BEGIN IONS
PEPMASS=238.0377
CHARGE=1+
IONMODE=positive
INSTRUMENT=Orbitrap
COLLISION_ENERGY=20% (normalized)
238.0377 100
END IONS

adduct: [M+H]+
neutral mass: 237.0305
candidate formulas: C10H8ClN3O2 (-0.3 ppm), C9H8N3O3P (+0.4 ppm), C7H11NO6S (-1.2 ppm), C5H9Cl2N7 (+3.3 ppm), C6H6F3N5S (+3.5 ppm); 10 CHNOPSFCl formulas within 5 ppm
formula: C10H8ClN3O2
rdbe: 8
